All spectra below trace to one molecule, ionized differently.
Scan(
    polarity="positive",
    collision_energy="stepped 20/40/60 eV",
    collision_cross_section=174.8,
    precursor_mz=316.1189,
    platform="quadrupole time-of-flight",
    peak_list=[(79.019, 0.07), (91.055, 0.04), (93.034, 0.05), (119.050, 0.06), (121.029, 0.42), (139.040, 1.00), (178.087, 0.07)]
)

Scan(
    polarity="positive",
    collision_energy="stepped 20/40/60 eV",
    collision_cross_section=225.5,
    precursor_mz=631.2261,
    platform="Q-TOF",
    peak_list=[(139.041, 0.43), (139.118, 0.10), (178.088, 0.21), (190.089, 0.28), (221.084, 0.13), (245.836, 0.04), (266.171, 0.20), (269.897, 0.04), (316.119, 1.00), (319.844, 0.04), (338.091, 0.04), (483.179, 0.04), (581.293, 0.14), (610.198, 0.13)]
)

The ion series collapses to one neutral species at 315.1116 from 316.1189 as [M+H]+, 315.1094 from 631.2261 as [2M+H]+.
1. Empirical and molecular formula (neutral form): C17H17NO5
2. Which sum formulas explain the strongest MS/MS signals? from the [M+H]+ precursor, 178.087 C10H12NO2+, 139.040 C7H7O3+, 121.029 C7H5O2+, 119.050 C8H7O+, 79.019 C5H3O+
3. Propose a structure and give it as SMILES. c1(C)oc(CN(C)C(=O)C2COc3ccccc32)cc1C(=O)O
4. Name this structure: 5-{[1-(2,3-dihydro-1-benzofuran-3-yl)-N-methylformamido]methyl}-2-methylfuran-3-carboxylic acid
